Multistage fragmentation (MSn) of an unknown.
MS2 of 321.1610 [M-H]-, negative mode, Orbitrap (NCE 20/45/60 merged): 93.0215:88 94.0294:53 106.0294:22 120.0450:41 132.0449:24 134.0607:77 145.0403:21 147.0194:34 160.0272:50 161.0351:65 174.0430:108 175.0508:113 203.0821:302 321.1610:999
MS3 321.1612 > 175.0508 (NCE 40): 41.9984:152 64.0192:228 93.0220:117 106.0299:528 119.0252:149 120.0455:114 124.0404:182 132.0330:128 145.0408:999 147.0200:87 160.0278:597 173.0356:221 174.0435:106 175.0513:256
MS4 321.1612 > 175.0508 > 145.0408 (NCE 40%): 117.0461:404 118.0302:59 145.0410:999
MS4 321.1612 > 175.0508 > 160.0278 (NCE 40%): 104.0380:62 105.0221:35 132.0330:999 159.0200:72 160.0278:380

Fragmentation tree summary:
C20H21N2O2- -(C11H14)-> C9H7N2O2- -(CH2O)-> C8H5N2O-
C20H21N2O2- -(C11H14)-> C9H7N2O2- -(CH3)-> C8H4N2O2-
{"formula": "C20H22N2O2", "smiles": "Cc1ccccc1C1CC(N(C(=O)c2cncc(O)c2)C2CC2)C1"}
